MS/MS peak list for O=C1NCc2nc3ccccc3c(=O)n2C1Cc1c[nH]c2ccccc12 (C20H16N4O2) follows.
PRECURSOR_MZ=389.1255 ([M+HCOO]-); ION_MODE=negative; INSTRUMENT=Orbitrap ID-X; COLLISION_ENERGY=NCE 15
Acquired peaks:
s above 30% of base peak: 343.1175,214.0617 [C11H8N3O2-]
m 5-30%: 244.0714,216.0774 [C11H10N3O2-],44.9980
